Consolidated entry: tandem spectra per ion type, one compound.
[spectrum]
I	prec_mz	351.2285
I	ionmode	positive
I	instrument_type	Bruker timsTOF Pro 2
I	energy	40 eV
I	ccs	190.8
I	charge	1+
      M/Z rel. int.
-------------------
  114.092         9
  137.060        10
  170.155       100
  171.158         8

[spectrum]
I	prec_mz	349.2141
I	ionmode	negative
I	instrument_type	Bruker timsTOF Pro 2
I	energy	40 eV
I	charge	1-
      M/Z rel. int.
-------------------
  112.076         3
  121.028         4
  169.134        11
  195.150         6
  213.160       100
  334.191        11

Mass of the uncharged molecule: 350.2212 from 351.2285 as [M+H]+, 350.2214 from 349.2141 as [M-H]-.
Q: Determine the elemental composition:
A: C19H30N2O4
Q: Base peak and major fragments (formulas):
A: from the [M+H]+ precursor, 170.155 C10H20NO+, 137.060 C8H9O2+, 114.092 C6H12NO+
Q: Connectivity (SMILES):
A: COc1ccc(CNC(=O)C(C(C)C)N2CC(C)OC(C)C2)cc1O
